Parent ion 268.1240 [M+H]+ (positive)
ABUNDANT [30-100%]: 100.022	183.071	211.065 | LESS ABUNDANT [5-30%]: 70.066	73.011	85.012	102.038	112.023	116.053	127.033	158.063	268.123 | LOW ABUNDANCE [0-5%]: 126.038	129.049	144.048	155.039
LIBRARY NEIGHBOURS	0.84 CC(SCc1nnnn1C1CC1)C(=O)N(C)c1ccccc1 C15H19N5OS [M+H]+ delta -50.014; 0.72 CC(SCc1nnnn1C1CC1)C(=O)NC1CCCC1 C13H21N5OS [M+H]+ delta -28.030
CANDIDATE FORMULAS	C8H18FN5O2S (+0.7 ppm), C11H17N5OS (+5.0 ppm), C8H21N5OS2 (-7.6 ppm); 15 CHNOPSFCl formulas within 10 ppm
FORMULA	C11H17N5OS
SMILES	CC(SCc1nnnn1C1CC1)C(=O)NC1CC1
INSTRUMENT	Bruker timsTOF Pro 2
COLLISION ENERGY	20/40/60 eV combined
